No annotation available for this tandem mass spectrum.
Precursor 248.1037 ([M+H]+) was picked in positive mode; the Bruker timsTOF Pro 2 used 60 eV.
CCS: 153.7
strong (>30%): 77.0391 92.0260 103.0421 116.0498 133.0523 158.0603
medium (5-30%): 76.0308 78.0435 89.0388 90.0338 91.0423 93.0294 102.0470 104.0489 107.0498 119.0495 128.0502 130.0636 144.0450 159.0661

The [M+H]+ assignment implies a neutral mass of 248.1037 - 1.0073 = 247.0964 Da.
At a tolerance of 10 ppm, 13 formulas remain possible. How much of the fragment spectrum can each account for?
C9H14FN3O4 -1.7 ppm, 47%
C12H13N3O3 +3.0 ppm, 94%
C10H18NO4P -3.7 ppm, 46%
C10H10FN7 -7.1 ppm, 50%
Annotation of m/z 107.0498 as C7H7O+ requires C12H13N3O3; C10H10FN7 cannot supply it.
C12H13N3O3 (+3.0 ppm, RDBE 8) gives the best fit to the product ions.
Fragment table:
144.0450 C9H6NO+, loss of C3H8N2O2
107.0498 C7H7O+, loss of C5H7N3O2
92.0260 C4H2N3+, loss of C8H12O3
89.0388 C7H5+, loss of C5H9N3O3
77.0391 C6H5+, loss of C6H9N3O3; phenyl
Annotation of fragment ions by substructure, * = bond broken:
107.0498 *c1cccc(OC)c1
77.0391 *c1cccc(*)c1
Note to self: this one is CNC(=O)Cc1noc(-c2cccc(OC)c2)n1, C12H13N3O3.
